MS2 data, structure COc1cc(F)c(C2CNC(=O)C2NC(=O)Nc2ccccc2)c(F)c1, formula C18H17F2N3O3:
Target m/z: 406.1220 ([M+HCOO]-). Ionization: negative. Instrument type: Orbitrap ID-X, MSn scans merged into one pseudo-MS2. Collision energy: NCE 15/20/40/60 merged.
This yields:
41.9983 371
44.9978 196
92.0504 999
135.0559 537
149.0281 49
221.0725 33
267.0580 29
360.1146 59
